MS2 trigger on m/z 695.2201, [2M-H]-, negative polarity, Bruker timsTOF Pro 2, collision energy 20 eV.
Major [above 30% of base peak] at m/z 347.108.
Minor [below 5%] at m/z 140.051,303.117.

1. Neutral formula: C17H20N2O4S
2. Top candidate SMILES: c1c(CNC(=O)Cc2csc(C(C)C)n2)ccc(OC)c1C(=O)O
